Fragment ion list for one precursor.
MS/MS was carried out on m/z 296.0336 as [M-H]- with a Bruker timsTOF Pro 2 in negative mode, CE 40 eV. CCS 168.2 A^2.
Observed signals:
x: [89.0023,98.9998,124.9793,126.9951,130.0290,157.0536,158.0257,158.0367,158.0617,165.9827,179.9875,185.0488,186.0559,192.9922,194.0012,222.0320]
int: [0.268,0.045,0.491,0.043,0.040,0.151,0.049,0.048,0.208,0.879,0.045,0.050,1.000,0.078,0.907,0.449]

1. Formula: C13H12ClNO5
2. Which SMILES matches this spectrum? O=C(O)C1CCCN1C(=O)c1cc(Cl)c2c(c1)OCO2
